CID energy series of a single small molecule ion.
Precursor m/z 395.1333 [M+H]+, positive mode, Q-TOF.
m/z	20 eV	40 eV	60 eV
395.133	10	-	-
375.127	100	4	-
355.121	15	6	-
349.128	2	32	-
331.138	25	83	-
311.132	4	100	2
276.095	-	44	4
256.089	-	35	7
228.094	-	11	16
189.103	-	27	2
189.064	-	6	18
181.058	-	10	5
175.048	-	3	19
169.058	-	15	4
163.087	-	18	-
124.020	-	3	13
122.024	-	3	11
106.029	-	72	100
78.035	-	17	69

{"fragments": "375.127 C18H17F2N4O3+, 355.121 C18H16FN4O3+, 349.128 C17H16F3N4O+, 189.064 C8H8F3N2+, 181.058 C9H7F2N2+, 175.048 C7H6F3N2+", "formula": "C18H17F3N4O3", "smiles": "C1CCN(c2ccc(C(F)(F)F)cn2)CCN1C(=O)c1ccc(C(=O)O)nc1"}
